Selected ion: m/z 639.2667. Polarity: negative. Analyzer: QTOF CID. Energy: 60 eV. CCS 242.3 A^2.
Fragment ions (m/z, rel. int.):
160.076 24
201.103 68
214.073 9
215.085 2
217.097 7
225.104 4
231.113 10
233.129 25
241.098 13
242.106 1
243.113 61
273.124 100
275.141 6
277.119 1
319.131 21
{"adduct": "[2M-H]-", "formula": "C16H20N2O5", "smiles": "COCCN(CC(=O)O)C(=O)c1ccc2c(c1)CCN2C(C)=O", "name": "2-[1-(1-acetyl-2,3-dihydro-1H-indol-5-yl)-N-(2-methoxyethyl)formamido]acetic acid"}
